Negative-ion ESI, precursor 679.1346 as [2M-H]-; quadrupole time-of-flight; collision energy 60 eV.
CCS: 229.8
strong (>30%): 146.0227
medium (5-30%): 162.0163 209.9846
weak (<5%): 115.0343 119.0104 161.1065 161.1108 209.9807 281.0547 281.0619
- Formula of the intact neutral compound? C12H15F3N2O4S
- Can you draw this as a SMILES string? CCC(C)N(CC(=O)O)S(=O)(=O)c1cnccc1C(F)(F)F
